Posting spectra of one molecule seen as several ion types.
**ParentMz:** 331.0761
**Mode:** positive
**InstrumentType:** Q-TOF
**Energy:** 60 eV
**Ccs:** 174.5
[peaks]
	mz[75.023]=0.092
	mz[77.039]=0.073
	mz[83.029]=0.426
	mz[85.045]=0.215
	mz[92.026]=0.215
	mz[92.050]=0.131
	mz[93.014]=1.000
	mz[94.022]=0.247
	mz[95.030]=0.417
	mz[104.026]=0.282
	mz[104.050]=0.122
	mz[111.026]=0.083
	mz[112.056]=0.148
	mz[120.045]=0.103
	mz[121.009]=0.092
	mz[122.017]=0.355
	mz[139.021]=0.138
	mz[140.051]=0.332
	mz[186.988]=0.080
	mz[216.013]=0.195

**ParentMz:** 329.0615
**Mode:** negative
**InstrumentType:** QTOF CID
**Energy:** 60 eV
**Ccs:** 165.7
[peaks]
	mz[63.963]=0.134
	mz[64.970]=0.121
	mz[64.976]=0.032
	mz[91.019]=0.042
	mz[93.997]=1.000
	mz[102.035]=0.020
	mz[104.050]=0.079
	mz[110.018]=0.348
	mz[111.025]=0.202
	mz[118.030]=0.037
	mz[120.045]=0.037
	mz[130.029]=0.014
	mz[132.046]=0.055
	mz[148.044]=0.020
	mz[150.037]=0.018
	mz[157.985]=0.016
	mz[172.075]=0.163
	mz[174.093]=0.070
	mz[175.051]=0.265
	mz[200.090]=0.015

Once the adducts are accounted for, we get 330.0688 from 331.0761 as [M+H]+, 330.0688 from 329.0615 as [M-H]-.
Molecular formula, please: C13H15FN2O5S
Annotated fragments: from the [M+H]+ precursor, 216.013 C8H7FNO3S+, 121.009 C7H2FO+, 95.030 C6H4F+, 94.022 C6H3F+, 93.014 C6H2F+
Which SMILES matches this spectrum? CNS(=O)(=O)c1cc(C(=O)N2CCC(C(=O)O)C2)ccc1F
